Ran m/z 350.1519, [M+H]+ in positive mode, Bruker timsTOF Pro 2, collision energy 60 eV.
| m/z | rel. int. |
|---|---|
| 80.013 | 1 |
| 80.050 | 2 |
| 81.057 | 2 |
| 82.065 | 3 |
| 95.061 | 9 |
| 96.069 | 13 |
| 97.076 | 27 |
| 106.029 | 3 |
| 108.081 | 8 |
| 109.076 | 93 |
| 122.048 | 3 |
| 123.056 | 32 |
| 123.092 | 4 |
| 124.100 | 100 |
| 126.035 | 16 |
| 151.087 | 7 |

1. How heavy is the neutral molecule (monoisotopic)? 349.1438
2. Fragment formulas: 126.035 C6H5FNO+; 124.100 C7H12N2+; 123.056 C6H7N2O+; 109.076 C6H9N2+; 97.076 C5H9N2+
3. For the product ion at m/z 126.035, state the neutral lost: C11H16N2O3
4. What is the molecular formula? C17H20FN3O4
5. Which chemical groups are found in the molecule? carboxylic acid, amide, benzene ring, pyrazole, aryl fluoride
6. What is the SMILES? CCn1nc(C)c(C(=O)Nc2ccc(OC(C)C(=O)O)c(F)c2)c1C
